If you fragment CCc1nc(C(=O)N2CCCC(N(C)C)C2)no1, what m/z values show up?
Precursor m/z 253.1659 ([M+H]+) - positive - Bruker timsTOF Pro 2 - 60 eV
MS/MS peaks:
strong (>30%): 69.993 97.040 82.066
medium (5-30%): 82.029 125.035 80.050 67.042 84.081
Collision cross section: 159.9
